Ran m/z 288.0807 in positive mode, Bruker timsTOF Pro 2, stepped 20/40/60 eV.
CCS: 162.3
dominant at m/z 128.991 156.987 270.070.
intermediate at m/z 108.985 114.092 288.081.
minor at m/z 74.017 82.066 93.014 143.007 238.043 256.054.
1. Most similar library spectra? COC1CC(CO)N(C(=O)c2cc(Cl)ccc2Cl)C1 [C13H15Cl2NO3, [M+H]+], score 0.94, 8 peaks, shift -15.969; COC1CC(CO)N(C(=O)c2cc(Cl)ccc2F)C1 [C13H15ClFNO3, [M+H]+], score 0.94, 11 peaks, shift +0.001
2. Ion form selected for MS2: [M+H]+
3. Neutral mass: 287.0724
4. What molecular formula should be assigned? C13H15ClFNO3
5. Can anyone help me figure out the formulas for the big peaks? 270.070 C13H14ClFNO2+; 156.987 C7H3ClFO+; 128.991 C6H3ClF+
6. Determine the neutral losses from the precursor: H2O (water) to 270.070
7. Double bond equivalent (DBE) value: 6
8. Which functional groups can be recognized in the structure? amide; alcohol; methoxy; benzene ring; pyrrolidine; aryl fluoride; aryl chloride
9. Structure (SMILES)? COC1CC(CO)N(C(=O)c2ccc(Cl)c(F)c2)C1
